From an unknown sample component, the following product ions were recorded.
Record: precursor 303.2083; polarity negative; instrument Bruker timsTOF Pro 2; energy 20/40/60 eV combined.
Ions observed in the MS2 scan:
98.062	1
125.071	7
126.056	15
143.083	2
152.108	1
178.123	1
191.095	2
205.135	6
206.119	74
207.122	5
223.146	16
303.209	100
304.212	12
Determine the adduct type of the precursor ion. [M-H]-
Q: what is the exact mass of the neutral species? 304.2151
Precursor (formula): C18H27N2O2-
Identify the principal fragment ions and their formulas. 223.146 C12H19N2O2-; 206.119 C12H16NO2-; 205.135 C12H17N2O-; 126.056 C6H8NO2-; 125.071 C6H9N2O-
Note: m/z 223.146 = C12H19N2O2-
Name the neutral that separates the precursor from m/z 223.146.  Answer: C6H8
What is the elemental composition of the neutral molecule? C18H28N2O2
Sum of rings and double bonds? 6
Functional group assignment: amide
Structural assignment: CC(C(=O)NC1C=CCCC1)C(C)C(=O)NC1C=CCCC1
